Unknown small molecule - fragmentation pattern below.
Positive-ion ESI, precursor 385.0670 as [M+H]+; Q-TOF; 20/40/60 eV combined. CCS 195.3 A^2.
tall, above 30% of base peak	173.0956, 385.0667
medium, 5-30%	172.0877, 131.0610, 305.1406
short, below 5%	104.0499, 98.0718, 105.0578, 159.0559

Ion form [M+H]+; neutral M computed as 385.0670 - 1.0073 = 384.0597.
The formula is C18H17BrN4O (+3.0 ppm, RDBE 12).
Taking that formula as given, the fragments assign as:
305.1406 C18H17N4O+, loss of hydrogen bromide (BrH)
172.0877 C10H10N3+, loss of C8H8BrNO
Substructure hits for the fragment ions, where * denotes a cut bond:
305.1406 *c1cc(C)ccc1NC(=O)c1ccc(-n2nc(C)nc2C)cc1
172.0877 *c1ccc(-n2nc(C)nc2C)cc1
Annotated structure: N-(2-bromo-4-methylphenyl)-4-(3,5-dimethyl-1H-1,2,4-triazol-1-yl)benzamide (C18H17BrN4O), Cc1ccc(NC(=O)c2ccc(-n3nc(C)nc3C)cc2)c(Br)c1
